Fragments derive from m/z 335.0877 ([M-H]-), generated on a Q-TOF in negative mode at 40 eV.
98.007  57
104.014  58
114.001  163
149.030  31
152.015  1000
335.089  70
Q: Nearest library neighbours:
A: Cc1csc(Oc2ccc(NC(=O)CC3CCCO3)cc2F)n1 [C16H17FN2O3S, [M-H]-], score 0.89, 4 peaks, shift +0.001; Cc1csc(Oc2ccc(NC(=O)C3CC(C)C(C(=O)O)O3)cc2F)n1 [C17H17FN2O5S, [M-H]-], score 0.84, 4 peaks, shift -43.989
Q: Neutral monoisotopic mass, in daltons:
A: 336.0944
Q: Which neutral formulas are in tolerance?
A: C16H17FN2O3S (+1.7 ppm), C11H21ClN6S2 (-2.3 ppm), C15H22ClFO3S (-3.7 ppm), C18H18ClFO3 (+6.3 ppm); 94 CHNOPSFCl formulas within 10 ppm
Q: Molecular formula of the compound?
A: C16H17FN2O3S
Q: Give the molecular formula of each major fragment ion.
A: 152.015 C7H3FNO2-; 114.001 C4H4NOS-; 104.014 C6H2NO-
Q: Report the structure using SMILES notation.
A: COC(C(=O)Nc1ccc(Oc2nc(C)cs2)c(F)c1)C1CC1
Q: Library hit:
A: 2-cyclopropyl-N-{3-fluoro-4-[(4-methyl-1,3-thiazol-2-yl)oxy]phenyl}-2-methoxyacetamide
